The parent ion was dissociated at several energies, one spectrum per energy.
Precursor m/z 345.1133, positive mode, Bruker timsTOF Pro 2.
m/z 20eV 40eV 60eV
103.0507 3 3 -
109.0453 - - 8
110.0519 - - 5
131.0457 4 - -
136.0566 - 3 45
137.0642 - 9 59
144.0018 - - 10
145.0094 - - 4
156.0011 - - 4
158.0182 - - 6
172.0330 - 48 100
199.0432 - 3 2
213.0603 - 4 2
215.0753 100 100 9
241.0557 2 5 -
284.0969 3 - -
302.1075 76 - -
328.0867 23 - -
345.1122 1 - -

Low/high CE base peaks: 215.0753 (C10H13ClFN2+) / 172.0330 (C8H8ClFN+).
Question: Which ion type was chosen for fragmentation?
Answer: [M+H]+
Question: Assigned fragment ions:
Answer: 328.0867 C14H16ClFN3O3+; 302.1075 C13H18ClFN3O2+; 215.0753 C10H13ClFN2+; 172.0330 C8H8ClFN+; 137.0642 C8H8FN+; 136.0566 C8H7FN+
Question: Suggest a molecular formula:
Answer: C14H18ClFN4O3
Question: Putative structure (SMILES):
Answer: C(N)(=O)NC(CO)C(=O)N1CCN(c2ccc(F)cc2Cl)CC1
